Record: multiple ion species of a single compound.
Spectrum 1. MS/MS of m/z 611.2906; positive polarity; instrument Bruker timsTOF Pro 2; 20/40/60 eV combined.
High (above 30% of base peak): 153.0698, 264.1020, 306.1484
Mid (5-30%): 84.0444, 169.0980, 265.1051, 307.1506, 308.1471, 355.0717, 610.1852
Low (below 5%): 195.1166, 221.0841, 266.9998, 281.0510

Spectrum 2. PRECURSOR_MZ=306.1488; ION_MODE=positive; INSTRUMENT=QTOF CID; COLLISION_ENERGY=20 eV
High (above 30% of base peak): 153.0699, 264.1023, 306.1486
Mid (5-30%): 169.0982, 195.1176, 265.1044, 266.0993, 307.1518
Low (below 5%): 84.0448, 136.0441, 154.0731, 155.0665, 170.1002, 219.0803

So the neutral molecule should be 305.1417 from 611.2906 as [2M+H]+; 305.1415 from 306.1488 as [M+H]+.
{"formula": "C12H23N3O4S", "fragments": "from the [M+H]+ precursor, 264.1023 C9H18N3O4S+; 219.0803 C8H15N2O3S+; 195.1176 C7H19N2O2S+; 169.0982 C8H13N2O2+; 84.0448 C4H6NO+", "smiles": "CC(C)N(CCCNC(=O)C1CCC(=O)N1)S(C)(=O)=O"}
